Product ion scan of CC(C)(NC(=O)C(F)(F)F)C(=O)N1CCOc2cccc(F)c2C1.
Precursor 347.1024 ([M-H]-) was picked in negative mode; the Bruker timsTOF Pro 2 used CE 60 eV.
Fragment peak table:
strong (>30%): 68.996 110.061 111.056 124.033 138.043 153.067
medium (5-30%): 83.050 84.047 110.026 137.036
weak (<5%): 96.033
